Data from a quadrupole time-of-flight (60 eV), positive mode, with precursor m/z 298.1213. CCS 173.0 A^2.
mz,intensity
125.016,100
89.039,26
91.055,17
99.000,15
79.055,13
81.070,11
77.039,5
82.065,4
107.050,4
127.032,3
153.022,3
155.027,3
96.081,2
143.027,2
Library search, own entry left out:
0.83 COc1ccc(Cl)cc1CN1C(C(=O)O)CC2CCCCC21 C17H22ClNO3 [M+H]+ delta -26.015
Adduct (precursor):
[M+H]+
Neutral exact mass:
297.1132
Which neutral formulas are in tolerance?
C11H21F2N3S2 (-1.6 ppm), C13H19N3O3S (-2.3 ppm), C15H20ClNO3 (+2.9 ppm), C13H22ClF2NS (+3.6 ppm), C13H17ClFN5 (-5.5 ppm); 32 CHNOPSFCl formulas within 10 ppm
Elemental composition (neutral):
C15H20ClNO3
Assigned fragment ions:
125.016 C7H6Cl+, 99.000 C5H4Cl+, 91.055 C7H7+, 89.039 C7H5+, 82.065 C5H8N+, 81.070 C6H9+, 79.055 C6H7+, 77.039 C6H5+
SMILES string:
N(C(=O)COc1ccc(Cl)c(C)c1)C1CCCC1CO
